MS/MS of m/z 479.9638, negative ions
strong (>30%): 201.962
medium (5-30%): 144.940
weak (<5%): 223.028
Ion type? [M-H]-. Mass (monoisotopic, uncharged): 480.9708. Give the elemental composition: C18H14BrCl2N5O2. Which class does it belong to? Pyrazolylpyridines. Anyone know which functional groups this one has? amide, benzene ring, pyridine, pyrazole, aryl chloride, aryl bromide. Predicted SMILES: Brc1cc(C(=O)Nc2c(C)cc(Cl)cc2C(=O)NC)n(-c2ncccc2Cl)n1. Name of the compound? Chlorantraniliprole. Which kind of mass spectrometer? Orbitrap ID-X. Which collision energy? NCE 20.
